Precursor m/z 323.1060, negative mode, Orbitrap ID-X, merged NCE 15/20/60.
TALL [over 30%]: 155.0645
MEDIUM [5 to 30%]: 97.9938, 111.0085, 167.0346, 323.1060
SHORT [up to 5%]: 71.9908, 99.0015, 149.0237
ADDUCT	[M-H]-
NEUTRAL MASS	324.1144
PRECURSOR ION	C15H19N2O4S-
FRAGMENTS	167.0346 C8H7O4-, 155.0645 C7H11N2S-, 111.0085 C5H3O3-, 97.9938 C3H2N2S-
FORMULA	C15H20N2O4S
RDBE	7
GROUPS	carboxylic acid; amide; thiazole
SMILES	CC(C)(C)c1csc(NC(=O)C2C3CCC(O3)C2C(=O)O)n1
